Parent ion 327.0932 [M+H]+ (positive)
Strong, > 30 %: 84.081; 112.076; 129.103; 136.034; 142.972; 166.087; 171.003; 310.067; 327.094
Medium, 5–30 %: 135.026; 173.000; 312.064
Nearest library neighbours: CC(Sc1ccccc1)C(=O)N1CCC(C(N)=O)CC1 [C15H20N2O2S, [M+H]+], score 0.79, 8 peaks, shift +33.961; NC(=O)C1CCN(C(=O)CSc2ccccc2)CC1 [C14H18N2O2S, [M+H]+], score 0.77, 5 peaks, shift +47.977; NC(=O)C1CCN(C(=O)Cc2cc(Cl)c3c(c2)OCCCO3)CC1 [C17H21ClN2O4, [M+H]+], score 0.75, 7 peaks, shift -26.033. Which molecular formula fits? C15H19ClN2O2S. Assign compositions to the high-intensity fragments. 310.067 C15H17ClNO2S+; 171.003 C8H8ClS+; 166.087 C9H12NO2+; 142.972 C6H4ClS+; 136.034 C8H8S+; 129.103 C6H13N2O+; 112.076 C6H10NO+; 84.081 C5H10N+. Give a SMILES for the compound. CC(Sc1cccc(Cl)c1)C(=O)N1CCCC(C(N)=O)C1. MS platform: Bruker timsTOF Pro 2. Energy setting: 20/40/60 eV combined. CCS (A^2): 167.8.
